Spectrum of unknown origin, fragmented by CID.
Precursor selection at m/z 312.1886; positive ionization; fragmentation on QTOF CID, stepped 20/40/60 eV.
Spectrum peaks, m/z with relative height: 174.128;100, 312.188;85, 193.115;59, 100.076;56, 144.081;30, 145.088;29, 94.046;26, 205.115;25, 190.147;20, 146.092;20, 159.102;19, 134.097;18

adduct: [M+H]+
formula: C16H23F2N3O
smiles: CCC1CN(C)c2ccccc2CN1C(=O)C(N)CC(F)F
